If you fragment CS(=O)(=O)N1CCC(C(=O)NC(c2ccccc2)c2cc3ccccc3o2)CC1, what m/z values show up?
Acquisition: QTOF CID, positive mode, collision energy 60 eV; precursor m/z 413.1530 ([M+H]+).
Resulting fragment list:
   mass/charge            int
       179.086            100
       178.078             76
       207.081             47
       219.026             10
       219.033              7
        91.054              6
        91.056              6
Collision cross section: 201.5
